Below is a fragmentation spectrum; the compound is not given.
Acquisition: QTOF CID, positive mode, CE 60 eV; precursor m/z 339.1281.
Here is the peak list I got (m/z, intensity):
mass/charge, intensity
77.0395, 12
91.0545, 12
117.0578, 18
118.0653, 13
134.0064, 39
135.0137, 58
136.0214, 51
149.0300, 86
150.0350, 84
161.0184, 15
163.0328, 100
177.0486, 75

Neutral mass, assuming [M+H]+: 339.1281 - 1.0073 = 338.1208 Da.
There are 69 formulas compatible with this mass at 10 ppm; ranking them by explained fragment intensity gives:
C15H19FN4O2S -1.3 ppm, 100%
C18H18N4OS +2.0 ppm, 100%
C15H16F2N4O3 +5.3 ppm, 90%
C12H17F3N4O4 +1.9 ppm, 85%
Equal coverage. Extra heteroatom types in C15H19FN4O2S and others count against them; C18H18N4OS stands (+2.0 ppm, RDBE 12).
Sub-formulas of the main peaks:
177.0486 C9H9N2S+, loss of C9H10N2O
163.0328 C8H7N2S+, loss of C10H12N2O
161.0184 C8H5N2S+, loss of C10H14N2O
136.0214 C7H6NS+, loss of C11H13N3O
135.0137 C7H5NS+, loss of C11H14N3O
134.0064 C7H4NS+, loss of C11H15N3O
117.0578 C8H7N+, loss of C10H12N3OS
Answer: 4-(4-{thieno[3,2-b]pyridin-7-yl}piperazin-1-yl)benzamide; C18H18N4OS; c1cc(N2CCN(c3ccc(C(N)=O)cc3)CC2)c2sccc2n1
